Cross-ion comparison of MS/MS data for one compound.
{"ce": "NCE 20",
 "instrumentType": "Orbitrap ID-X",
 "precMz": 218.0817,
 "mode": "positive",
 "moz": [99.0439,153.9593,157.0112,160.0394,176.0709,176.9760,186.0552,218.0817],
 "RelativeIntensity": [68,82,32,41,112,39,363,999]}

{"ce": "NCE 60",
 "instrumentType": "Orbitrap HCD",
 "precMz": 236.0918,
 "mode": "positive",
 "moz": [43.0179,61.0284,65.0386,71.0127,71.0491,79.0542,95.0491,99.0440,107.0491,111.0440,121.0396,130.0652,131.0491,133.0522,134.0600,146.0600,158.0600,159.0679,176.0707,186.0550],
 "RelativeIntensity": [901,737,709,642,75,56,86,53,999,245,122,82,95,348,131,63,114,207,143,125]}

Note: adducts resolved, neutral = 235.0850 from 218.0817 as [M+H-H2O]+, 235.0845 from 236.0918 as [M+H]+.
Top-ranked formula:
C12H13NO4
Fragment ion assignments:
from the [M+H-H2O]+ precursor, 186.0552 C11H8NO2+, 176.0709 C10H10NO2+, 160.0394 C9H6NO2+, 99.0439 C5H7O2+
Compound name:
3-(4-HYDROXYPHENYL)-4,5-DIHYDRO-5-ISOXAZOLE-ACETIC ACID METHYL ESTER
Please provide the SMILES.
COC(=O)CC1CC(c2ccc(O)cc2)=NO1
